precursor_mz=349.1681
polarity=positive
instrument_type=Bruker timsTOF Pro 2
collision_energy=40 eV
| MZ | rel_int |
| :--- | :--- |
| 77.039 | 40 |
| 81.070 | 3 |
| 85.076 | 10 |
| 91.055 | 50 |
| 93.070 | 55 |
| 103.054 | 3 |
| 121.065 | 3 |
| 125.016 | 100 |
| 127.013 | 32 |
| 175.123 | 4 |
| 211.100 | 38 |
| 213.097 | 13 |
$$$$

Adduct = [M+H]+
Formula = C19H25ClN2O2
Name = 1-[(4-chlorophenyl)methyl]-4-{6-oxaspiro[2.5]octane-1-carbonyl}piperazine
Smiles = O=C(C1CC12CCOCC2)N1CCN(Cc2ccc(Cl)cc2)CC1
